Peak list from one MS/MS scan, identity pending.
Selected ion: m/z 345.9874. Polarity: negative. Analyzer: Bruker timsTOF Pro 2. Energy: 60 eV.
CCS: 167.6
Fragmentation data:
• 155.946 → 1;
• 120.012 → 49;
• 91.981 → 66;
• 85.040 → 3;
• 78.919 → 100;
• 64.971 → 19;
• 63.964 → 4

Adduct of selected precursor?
[M-H]-
Formula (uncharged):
C11H14BrN3O3S
Inferred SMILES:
O=C(NCCN1CCCS1(=O)=O)c1cncc(Br)c1
Identified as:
5-bromo-N-[2-(1,1-dioxo-1lambda6,2-thiazolidin-2-yl)ethyl]pyridine-3-carboxamide
